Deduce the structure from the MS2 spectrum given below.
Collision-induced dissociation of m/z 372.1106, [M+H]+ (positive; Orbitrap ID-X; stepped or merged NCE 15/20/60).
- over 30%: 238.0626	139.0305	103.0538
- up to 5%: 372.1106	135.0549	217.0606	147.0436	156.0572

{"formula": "C19H18ClN3O3", "class": "Benzisoxazoles", "smiles": "C(CC(=O)NCCc1ccc(Cl)cc1)C(=O)Nc1noc2ccccc12", "name": "N-(1,2-BENZOXAZOL-3-YL)-N'-[2-(4-CHLOROPHENYL)ETHYL]BUTANEDIAMIDE"}
